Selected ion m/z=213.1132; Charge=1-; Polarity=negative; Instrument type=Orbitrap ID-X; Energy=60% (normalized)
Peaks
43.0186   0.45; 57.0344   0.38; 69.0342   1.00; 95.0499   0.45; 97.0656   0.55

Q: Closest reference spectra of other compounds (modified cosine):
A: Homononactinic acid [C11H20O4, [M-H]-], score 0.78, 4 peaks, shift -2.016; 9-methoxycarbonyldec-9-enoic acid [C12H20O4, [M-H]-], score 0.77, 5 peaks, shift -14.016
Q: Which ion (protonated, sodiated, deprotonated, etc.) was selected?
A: [M-H]-
Q: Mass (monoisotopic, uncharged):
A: 214.1205
Q: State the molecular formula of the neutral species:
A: C11H18O4
Q: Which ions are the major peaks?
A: 97.0656 C6H9O-; 95.0499 C6H7O-; 69.0342 C4H5O-; 57.0344 C3H5O-; 43.0186 C2H3O-
Q: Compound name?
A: (E)-2-Undecenedioic acid
Q: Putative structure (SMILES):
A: O=C(O)C=CCCCCCCCC(=O)O
